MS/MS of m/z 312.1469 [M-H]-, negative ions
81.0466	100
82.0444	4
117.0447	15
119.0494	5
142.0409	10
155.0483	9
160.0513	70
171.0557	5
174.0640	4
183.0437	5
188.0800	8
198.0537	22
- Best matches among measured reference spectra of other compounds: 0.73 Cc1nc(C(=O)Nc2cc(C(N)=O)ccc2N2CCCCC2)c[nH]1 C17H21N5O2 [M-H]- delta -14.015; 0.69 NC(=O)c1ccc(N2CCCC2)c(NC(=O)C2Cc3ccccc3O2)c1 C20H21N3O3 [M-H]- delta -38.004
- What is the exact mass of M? 313.1539
- Suggest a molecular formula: C16H19N5O2
- Putative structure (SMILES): Cc1c[nH]nc1C(=O)Nc1cc(C(N)=O)ccc1N1CCCC1
- MS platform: Bruker timsTOF Pro 2
- Collision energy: 60 eV
- CCS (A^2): 179.7
